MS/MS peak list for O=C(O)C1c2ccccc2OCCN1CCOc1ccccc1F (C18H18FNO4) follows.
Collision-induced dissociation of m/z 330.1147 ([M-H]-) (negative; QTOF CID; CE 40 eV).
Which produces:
111.0253 (I=100) "C6H4FO-"
197.0625 (I=6) "C10H10FO3-"
CCS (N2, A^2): 178.1
